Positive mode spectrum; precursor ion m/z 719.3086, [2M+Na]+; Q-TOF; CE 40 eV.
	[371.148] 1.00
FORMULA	C20H20N4O2
